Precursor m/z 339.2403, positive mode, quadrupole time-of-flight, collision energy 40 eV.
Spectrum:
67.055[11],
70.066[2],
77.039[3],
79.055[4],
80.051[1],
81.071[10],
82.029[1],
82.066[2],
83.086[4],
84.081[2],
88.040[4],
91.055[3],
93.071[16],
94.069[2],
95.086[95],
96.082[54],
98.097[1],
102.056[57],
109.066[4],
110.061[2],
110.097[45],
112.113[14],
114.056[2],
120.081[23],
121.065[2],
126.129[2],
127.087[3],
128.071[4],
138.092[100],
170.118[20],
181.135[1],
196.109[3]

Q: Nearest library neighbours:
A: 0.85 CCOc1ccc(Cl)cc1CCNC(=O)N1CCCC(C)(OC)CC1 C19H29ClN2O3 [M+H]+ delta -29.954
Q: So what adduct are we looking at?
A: [M+H]+
Q: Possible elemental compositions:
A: C17H30N4O3 (+3.6 ppm), C14H34N4O3S (-6.3 ppm), C16H34O7 (+7.6 ppm); 17 CHNOPSFCl formulas within 10 ppm
Q: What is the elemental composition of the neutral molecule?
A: C17H30N4O3
Q: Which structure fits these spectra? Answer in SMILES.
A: N(C(=O)N1CCCC(C)(OC)CC1)C(C)c1nc(C(C)(C)C)no1
Q: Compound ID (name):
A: N-[1-(3-tert-butyl-1,2,4-oxadiazol-5-yl)ethyl]-4-methoxy-4-methylazepane-1-carboxamide
